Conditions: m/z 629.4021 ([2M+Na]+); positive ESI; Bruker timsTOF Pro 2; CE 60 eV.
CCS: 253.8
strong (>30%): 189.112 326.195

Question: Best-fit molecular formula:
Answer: C16H25N5O
Question: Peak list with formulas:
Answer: 326.195 C16H25N5NaO+; 189.112 C8H14N4Na+
Question: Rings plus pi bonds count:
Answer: 7
Question: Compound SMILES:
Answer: C1C=C(CCNC(=O)N2CCN(C)C(c3ncc[nH]3)C2)CC1
